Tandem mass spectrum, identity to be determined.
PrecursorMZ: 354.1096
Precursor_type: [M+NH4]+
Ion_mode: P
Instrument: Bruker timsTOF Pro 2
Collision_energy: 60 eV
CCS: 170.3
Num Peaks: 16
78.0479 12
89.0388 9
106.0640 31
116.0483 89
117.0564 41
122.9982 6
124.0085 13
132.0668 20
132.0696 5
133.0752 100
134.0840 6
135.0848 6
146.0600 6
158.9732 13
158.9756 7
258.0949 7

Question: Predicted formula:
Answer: C13H15F3N2O3S
Question: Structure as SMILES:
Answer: CS(=O)(=O)N1CCc2c(NC(=O)CCC(F)(F)F)cccc21
